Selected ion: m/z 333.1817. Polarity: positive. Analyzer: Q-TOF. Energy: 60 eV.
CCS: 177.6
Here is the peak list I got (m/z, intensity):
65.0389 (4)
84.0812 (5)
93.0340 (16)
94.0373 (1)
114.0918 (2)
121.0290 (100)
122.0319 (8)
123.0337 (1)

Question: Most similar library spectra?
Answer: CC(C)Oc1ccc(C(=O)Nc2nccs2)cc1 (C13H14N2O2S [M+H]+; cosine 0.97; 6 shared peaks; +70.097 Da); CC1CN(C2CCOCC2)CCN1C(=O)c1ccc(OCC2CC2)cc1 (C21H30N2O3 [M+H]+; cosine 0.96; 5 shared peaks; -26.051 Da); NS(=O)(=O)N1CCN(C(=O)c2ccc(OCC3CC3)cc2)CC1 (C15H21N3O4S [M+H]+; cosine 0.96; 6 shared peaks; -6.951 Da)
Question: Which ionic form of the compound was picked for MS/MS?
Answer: [M+H]+
Question: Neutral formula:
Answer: C18H24N2O4
Question: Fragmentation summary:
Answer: 121.0290 C7H5O2+, 93.0340 C6H5O+, 84.0812 C5H10N+, 65.0389 C5H5+
Question: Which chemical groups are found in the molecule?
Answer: amide, benzene ring, piperidine
Question: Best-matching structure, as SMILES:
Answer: NC(=O)COc1ccccc1C(=O)N1CCCC(OCC2CC2)C1
Question: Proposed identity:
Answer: 2-{2-[3-(cyclopropylmethoxy)piperidine-1-carbonyl]phenoxy}acetamide
